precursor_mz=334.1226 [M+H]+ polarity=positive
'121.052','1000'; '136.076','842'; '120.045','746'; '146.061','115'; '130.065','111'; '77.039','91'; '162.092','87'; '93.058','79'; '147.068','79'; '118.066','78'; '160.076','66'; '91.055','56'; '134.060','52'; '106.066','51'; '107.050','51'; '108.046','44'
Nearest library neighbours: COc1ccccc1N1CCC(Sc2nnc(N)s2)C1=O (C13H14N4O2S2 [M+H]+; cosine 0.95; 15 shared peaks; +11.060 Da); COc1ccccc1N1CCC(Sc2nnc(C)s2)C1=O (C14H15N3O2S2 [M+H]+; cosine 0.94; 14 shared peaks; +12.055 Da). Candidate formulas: C16H19N3O3S (+1.8 ppm), C12H23F3NO2PS (+4.2 ppm), C10H21F2N3O5S (-5.0 ppm), C13H17F2N3O5 (+5.1 ppm); 68 CHNOPSFCl formulas within 10 ppm. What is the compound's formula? C16H19N3O3S. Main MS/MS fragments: 136.076 C8H10NO+, 121.052 C7H7NO+, 120.045 C7H6NO+. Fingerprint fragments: 77.039 = phenyl. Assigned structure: CCCc1nnc(SC2CCN(c3ccccc3OC)C2=O)o1. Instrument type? Bruker timsTOF Pro 2. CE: 60 eV. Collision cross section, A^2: 178.8.
